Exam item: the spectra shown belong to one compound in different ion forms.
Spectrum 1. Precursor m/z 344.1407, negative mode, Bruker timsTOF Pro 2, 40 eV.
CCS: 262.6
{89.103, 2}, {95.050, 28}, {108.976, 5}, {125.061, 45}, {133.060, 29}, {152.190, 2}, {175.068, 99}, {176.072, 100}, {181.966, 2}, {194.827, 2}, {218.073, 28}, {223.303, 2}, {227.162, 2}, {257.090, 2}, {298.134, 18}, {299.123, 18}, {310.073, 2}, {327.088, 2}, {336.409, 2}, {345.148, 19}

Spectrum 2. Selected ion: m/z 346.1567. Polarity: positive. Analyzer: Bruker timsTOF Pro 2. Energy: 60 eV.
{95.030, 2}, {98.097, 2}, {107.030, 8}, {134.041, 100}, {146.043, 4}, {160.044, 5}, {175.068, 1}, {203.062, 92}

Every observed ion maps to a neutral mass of 345.1480 from 344.1407 as [M-H]-, 345.1494 from 346.1567 as [M+H]+.
1. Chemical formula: C18H20FN3O3
2. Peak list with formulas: from the [M-H]- precursor, 298.134 C17H17FN3O-; 218.073 C11H9FN3O-; 175.068 C10H8FN2-; 125.061 C7H9O2-; 95.050 C6H7O-
3. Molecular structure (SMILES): Cn1nc(C(=O)NC2(C(=O)O)CCCCC2)cc1-c1ccc(F)cc1
